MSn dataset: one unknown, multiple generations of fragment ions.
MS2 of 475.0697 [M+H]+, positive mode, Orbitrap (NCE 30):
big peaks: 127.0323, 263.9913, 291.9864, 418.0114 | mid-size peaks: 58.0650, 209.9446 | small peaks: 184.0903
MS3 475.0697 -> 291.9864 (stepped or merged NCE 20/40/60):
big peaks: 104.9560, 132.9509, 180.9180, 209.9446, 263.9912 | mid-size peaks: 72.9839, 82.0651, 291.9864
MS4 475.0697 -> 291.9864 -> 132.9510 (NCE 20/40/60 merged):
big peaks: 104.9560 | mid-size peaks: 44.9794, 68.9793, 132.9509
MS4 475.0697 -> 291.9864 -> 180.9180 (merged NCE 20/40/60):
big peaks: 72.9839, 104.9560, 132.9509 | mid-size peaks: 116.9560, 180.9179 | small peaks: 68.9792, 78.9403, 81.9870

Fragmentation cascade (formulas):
C18H24ClN4O3S3+ -(C8H13N3S)-> C10H11ClNO3S2+ -(C6H9NO)-> C4H2ClO2S2+
FORMULA	C18H23ClN4O3S3
SMILES	CCN1CCc2nc(NC(=O)C3CCN(S(=O)(=O)c4ccc(Cl)s4)CC3)sc2C1
